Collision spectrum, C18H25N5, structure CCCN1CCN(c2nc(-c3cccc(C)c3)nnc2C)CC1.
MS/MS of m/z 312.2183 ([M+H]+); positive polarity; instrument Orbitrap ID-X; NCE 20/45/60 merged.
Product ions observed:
44.0495 5
56.0494 2
69.0446 3
70.0650 2
81.0446 6
82.0398 16
86.0963 6
110.0712 6
113.1072 3
118.0651 9
127.1229 7
156.0807 3
186.1026 15
200.1182 6
227.1293 40
312.2185 100
